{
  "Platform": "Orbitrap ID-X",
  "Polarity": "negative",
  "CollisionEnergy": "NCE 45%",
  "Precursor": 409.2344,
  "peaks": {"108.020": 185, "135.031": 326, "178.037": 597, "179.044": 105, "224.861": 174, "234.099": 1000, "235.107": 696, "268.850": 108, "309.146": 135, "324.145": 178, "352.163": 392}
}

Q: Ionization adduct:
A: [M-H]-
Q: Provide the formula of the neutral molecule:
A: C22H30N6O2
Q: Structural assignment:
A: CCCCOc1nc(N)c2c(n1)N(Cc1cccc(CN3CCCC3)c1)CC(=O)N2
Q: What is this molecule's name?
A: Vesatolimod
